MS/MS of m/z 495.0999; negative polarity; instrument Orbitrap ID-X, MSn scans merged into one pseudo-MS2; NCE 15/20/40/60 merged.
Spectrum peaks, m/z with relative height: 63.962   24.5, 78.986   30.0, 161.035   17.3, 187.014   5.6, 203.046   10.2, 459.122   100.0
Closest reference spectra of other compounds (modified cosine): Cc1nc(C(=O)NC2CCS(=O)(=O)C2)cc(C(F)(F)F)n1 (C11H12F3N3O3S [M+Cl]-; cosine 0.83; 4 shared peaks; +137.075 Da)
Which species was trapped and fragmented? [M+Cl]-
Deduce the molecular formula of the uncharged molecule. C22H24N2O7S
Annotate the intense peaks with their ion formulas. 459.122 C22H23N2O7S-, 203.046 C10H7N2O3-, 161.035 C8H5N2O2-, 78.986 CH3O2S-, 63.962 O2S-
Determine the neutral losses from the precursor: ClH (hydrogen chloride) to 459.122
Assign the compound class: Isoindolines
Q: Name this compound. Apremilast
Which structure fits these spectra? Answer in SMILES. c1ccc(NC(C)=O)c2c1C(=O)N(C(CS(C)(=O)=O)c1ccc(OC)c(OCC)c1)C2=O
